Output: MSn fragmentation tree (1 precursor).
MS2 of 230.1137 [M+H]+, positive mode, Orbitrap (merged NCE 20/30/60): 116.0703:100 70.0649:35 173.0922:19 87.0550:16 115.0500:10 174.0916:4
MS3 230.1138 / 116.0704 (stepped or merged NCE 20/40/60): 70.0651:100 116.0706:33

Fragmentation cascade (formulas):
C9H16N3O4+, minus C4H6N2O2 gives C5H10NO2+
{"formula": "C9H15N3O4", "smiles": "N1(C(=O)CNC(=O)CN)CCCC1C(=O)O", "name": "H-Gly-Gly-Pro-OH"}
